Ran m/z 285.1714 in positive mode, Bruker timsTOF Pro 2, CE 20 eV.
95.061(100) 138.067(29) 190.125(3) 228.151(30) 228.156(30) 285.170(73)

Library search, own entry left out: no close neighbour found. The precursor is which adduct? [M+H]+. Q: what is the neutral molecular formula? C16H20N4O. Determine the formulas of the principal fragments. 138.067 C6H8N3O+; 95.061 C5H7N2+. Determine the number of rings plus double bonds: 9. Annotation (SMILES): CN(Cc1cnn(C)c1)C(=O)NC1CC1c1ccccc1.
